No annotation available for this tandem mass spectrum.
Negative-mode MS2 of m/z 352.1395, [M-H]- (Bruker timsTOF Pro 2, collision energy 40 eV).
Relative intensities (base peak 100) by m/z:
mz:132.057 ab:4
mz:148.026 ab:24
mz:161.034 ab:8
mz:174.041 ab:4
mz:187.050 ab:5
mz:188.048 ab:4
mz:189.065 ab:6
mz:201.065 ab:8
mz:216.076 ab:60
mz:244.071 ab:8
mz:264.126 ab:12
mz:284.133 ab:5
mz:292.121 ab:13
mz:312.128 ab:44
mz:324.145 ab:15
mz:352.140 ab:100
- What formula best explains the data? C16H18F3N5O
- What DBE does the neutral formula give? 9
- What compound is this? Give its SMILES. Cc1cc(C(=O)N2CCCC(c3ncc(C(F)(F)F)[nH]3)C2)nc(C)n1
